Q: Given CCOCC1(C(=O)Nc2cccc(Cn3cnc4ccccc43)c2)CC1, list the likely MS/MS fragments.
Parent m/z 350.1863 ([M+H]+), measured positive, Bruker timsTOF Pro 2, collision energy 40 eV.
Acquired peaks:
M/Z                  RelativeIntensity    ion
130.0655             8                    C9H8N+
132.0813             9                    C9H10N+
141.0702             11
142.0667             9                    C10H8N+
143.0730             10                   C10H9N+
146.0604             15
158.0605             9                    C10H8NO+
158.0966             15                   C11H12N+
160.0761             16                   C10H10NO+
168.0810             36                   C12H10N+
186.0917             100                  C12H12NO+
188.1071             8                    C12H14NO+
Ion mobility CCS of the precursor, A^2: 191.8
